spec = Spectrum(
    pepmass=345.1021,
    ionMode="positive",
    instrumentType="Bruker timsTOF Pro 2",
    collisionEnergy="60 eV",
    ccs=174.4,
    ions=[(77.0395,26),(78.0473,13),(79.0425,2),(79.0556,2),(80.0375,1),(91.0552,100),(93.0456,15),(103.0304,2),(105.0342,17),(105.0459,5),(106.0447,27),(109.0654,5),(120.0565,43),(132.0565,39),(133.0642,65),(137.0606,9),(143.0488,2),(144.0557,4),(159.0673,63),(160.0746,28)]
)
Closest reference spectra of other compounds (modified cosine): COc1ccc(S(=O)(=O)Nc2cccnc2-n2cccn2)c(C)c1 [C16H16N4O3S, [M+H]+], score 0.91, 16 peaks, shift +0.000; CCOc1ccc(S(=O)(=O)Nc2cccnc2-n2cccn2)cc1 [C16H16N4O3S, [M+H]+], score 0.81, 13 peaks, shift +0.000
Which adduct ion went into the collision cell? [M+H]+
State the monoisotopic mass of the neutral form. 344.0943
MolecularFormula: C16H16N4O3S
Formula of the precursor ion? C16H17N4O3S+
Annotate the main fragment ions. 159.0673 C8H7N4+, 105.0342 C7H5O+, 93.0456 C5H5N2+, 91.0552 C7H7+, 77.0395 C6H5+
Which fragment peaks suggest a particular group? 77.0395 = phenyl
Total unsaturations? 11
Write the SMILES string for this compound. O=S(=O)(Nc1cccnc1-n1cccn1)c1ccc(OC)c(C)c1
